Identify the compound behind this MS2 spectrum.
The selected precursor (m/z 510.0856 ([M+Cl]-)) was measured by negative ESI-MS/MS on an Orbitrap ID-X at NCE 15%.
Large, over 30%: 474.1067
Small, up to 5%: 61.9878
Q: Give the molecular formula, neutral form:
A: C18H23F2N5O4S2
Q: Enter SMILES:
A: OCC(O)C(C)Nc1cc(NS(=O)(=O)N2CCC2)nc(SCc2cccc(F)c2F)n1
